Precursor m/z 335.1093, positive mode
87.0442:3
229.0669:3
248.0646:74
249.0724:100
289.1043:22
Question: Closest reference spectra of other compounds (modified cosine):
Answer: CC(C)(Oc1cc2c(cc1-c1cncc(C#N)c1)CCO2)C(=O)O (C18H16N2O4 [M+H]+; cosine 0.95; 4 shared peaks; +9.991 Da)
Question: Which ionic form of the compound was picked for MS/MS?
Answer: [M+H]+
Question: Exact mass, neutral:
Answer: 334.1017
Question: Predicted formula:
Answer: C18H16F2O4
Question: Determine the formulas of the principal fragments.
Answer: 289.1043 C17H15F2O2+; 249.0724 C14H11F2O2+; 248.0646 C14H10F2O2+
Question: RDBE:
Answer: 10
Question: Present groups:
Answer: carboxylic acid; benzene ring; aryl fluoride
Question: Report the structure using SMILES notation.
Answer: Fc1ccc(-c2cc3c(cc2OC(C)(C)C(=O)O)OCC3)cc1F
Question: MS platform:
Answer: Bruker timsTOF Pro 2
Question: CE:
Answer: 20 eV
Question: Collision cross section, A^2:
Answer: 173.8
